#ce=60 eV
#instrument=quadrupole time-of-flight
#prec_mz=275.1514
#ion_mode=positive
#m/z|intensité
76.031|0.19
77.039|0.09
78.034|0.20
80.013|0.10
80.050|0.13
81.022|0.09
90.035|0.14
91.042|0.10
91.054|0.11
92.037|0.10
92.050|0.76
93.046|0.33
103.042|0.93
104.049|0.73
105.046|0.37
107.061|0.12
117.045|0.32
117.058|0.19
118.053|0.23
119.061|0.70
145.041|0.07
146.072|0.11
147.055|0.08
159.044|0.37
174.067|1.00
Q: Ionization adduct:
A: [M+H]+
Q: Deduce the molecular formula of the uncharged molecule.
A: C14H18N4O2
Q: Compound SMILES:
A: Cn1ncc(C(=O)NCC2CCOC2)c1-n1cccc1
Q: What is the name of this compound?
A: 1-methyl-N-[(oxolan-3-yl)methyl]-5-(1H-pyrrol-1-yl)-1H-pyrazole-4-carboxamide
